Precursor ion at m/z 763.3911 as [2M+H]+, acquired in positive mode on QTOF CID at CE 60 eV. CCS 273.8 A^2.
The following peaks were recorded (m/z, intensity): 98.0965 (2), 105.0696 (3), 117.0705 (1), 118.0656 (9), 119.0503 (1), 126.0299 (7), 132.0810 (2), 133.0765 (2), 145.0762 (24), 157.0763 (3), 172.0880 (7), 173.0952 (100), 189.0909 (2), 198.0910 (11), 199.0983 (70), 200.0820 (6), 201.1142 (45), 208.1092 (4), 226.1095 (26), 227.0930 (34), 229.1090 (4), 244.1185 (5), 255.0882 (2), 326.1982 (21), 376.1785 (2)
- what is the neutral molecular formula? C19H23N7O2
- What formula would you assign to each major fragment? 208.1092 C10H14N3O2+, 126.0299 C4H4N3O2+
- Deduced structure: Cc1ccc(-c2nnn(Cc3nc(CC(=O)NC4CCCCC4)no3)n2)cc1
